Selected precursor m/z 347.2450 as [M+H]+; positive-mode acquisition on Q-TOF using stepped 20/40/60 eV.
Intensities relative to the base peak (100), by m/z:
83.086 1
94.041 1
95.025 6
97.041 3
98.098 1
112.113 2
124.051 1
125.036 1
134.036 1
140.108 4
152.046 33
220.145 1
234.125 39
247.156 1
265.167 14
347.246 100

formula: C19H30N4O2
smiles: CC1CCN(C(=O)c2cnn(CC(=O)NC3CCCCC3)c2)C(C)C1
